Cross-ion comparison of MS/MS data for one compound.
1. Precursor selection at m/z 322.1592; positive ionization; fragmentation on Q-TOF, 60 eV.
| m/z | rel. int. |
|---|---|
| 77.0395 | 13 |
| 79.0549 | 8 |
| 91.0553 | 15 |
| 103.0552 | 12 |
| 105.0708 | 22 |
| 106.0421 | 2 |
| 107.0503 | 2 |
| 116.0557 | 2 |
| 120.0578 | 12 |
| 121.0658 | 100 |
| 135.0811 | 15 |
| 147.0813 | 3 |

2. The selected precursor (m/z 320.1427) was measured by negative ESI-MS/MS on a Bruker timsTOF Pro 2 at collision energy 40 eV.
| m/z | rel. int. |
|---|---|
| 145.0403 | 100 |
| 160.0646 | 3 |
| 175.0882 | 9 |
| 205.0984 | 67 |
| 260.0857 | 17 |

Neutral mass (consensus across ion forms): 321.1519 from 322.1592 as [M+H]+, 321.1500 from 320.1427 as [M-H]-
1. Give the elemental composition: C16H23N3O2S
2. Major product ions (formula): from the [M+H]+ precursor, 135.0811 C9H11O+; 121.0658 C8H9O+; 105.0708 C8H9+; 91.0553 C7H7+; 77.0395 C6H5+
3. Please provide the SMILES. COc1ccc(C(CCO)Nc2nc(CC(C)C)ns2)cc1
4. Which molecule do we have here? 3-(4-methoxyphenyl)-3-{[3-(2-methylpropyl)-1,2,4-thiadiazol-5-yl]amino}propan-1-ol
